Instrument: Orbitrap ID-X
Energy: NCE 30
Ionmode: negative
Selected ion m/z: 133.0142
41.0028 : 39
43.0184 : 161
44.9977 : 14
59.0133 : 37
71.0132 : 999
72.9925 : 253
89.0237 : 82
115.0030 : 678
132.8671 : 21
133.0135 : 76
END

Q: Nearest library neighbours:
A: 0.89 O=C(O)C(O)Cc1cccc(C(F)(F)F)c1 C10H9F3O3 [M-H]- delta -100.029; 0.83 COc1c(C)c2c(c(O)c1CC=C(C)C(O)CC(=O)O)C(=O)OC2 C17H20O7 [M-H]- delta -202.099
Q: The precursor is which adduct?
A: [M-H]-
Q: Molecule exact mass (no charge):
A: 134.0215
Q: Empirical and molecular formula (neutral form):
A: C4H6O5
Q: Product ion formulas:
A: 115.0030 C4H3O4-, 89.0237 C3H5O3-, 72.9925 C2HO3-, 71.0132 C3H3O2-, 43.0184 C2H3O-
Q: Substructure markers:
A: 59.0133 = acetate or sugar cross-ring ion
Q: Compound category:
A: Beta hydroxy acids and derivatives
Q: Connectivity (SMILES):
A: O=C(O)CC(O)C(=O)O
Q: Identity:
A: malic acid
Q: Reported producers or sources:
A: Vaccinium macrocarpon, Caenorhabditis elegans, Rheum rhabarbarum and others
